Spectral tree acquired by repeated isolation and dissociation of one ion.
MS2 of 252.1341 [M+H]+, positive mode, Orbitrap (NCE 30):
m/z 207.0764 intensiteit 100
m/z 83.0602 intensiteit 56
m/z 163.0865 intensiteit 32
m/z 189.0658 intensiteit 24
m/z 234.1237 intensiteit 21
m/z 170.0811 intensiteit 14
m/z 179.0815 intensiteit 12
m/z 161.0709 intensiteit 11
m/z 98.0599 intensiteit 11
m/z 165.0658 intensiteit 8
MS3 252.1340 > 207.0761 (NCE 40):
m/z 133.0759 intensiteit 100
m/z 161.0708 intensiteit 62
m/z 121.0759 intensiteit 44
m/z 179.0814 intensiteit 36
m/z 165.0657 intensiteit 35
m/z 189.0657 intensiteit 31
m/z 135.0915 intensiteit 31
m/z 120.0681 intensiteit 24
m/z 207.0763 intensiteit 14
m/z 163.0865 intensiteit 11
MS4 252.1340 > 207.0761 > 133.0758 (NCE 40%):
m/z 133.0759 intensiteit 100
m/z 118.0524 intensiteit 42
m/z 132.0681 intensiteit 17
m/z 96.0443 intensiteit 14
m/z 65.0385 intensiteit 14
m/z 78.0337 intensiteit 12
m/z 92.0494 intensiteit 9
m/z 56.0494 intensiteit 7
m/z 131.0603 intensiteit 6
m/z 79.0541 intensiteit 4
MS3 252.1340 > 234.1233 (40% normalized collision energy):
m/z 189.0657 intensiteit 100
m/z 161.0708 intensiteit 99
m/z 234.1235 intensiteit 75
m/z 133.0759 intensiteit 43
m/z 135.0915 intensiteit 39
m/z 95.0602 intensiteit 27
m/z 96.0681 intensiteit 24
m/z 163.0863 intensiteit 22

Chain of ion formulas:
C12H18N3O3+ -(C2H7N)-> C10H11N2O3+ -(C2H2O3)-> C8H9N2+
C12H18N3O3+ -(H2O)-> C12H16N3O2+
Predicted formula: C12H17N3O3
Deduced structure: CCN1C(=O)CCC(C(=O)O)C1c1nccn1C
